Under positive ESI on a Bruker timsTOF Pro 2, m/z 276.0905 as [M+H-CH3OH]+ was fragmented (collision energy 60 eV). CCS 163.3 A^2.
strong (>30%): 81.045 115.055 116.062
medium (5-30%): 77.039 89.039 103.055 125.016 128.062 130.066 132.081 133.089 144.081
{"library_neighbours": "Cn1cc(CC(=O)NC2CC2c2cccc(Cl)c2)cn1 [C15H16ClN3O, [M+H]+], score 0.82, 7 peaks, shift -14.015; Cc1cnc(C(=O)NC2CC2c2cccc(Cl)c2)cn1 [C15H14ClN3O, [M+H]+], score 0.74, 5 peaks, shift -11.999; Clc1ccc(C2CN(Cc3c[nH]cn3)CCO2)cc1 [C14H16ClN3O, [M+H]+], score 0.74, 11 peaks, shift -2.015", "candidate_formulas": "C12H19ClFN3O3 (-1.5 ppm), C15H18ClN3O2 (+2.2 ppm), C10H19Cl2N7 (+5.0 ppm); 41 CHNOPSFCl formulas within 10 ppm", "formula": "C15H18ClN3O2", "precursor_ion": "C14H15ClN3O+", "fragments": "144.081 C10H10N+, 130.066 C9H8N+, 125.016 C7H6Cl+, 116.062 C9H8+, 115.055 C9H7+, 103.055 C8H7+, 81.045 C4H5N2+, 77.039 C6H5+", "smiles": "COC(c1ccc(Cl)cc1)C(C)NC(=O)Cn1cccn1"}
